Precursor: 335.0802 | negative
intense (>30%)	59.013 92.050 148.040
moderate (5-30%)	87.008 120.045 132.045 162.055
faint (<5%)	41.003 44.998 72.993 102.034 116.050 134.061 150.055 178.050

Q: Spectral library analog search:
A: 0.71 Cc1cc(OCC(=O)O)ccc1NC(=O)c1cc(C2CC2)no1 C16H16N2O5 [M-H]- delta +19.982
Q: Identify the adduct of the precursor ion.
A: [M+Cl]-
Q: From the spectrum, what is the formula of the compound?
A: C16H16N2O4
Q: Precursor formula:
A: C16H16ClN2O4-
Q: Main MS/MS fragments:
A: 148.040 C8H6NO2-, 92.050 C6H6N-, 59.013 C2H3O2-
Q: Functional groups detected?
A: amide, alcohol, benzene ring
Q: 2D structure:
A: O=C(Nc1ccccc1)C(O)C(O)C(=O)Nc1ccccc1
Q: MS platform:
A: Orbitrap ID-X
Q: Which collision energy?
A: NCE 60%
